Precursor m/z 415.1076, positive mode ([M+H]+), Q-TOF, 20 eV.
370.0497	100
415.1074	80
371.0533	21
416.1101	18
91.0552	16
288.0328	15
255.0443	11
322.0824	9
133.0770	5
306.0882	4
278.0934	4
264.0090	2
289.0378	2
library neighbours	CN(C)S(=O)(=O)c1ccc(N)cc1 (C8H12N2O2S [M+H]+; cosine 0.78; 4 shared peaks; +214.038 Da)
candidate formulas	C19H18N4O5S (+1.3 ppm), C10H22Cl2F2N6O5 (+1.6 ppm), C28H12F2N2 (+8.4 ppm); 243 CHNOPSFCl formulas within 10 ppm
formula	C19H18N4O5S
precursor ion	C19H19N4O5S+
fragments	370.0497 C17H12N3O5S+; 306.0882 C17H12N3O3+; 278.0934 C16H12N3O2+; 133.0770 C8H9N2+; 91.0552 C7H7+
diagnostic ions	91.0552 = benzyl/tropylium
smiles	CN(C)S(=O)(=O)c1ccc2c(c1)oc(=O)n2Cc1nc(Cc2ccccc2)no1
name	3-[(3-benzyl-1,2,4-oxadiazol-5-yl)methyl]-N,N-dimethyl-2-oxo-2,3-dihydro-1,3-benzoxazole-6-sulfonamide
